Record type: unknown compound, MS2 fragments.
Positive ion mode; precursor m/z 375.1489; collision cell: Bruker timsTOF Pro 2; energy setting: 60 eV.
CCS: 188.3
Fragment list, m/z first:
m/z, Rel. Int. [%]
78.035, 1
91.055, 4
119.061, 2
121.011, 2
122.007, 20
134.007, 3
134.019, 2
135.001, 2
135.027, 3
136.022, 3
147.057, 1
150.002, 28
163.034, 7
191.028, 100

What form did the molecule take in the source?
[M+H]+
Give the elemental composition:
C18H22N4O3S
In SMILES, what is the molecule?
Cn1cc(C(=O)N2CCN(C(=O)C3CCCO3)CC2)c(-c2cccs2)n1
